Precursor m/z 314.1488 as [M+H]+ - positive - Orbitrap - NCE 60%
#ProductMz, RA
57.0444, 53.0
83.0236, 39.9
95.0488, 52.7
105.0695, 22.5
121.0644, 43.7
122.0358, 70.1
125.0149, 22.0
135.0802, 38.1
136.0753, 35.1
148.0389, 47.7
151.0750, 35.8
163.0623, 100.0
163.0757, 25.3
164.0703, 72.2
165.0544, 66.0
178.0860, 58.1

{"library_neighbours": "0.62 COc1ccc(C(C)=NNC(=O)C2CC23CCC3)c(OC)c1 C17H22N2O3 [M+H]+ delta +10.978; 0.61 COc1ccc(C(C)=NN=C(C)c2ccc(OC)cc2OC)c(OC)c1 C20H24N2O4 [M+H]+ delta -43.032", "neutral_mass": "313.1426", "formula": "C17H19N3O3", "fragments": "178.0860 C10H12NO2+; 164.0703 C9H10NO2+; 163.0623 C9H9NO2+", "smiles": "COc1ccc(C(C)=NNC(=O)Nc2ccccc2)c(OC)c1"}
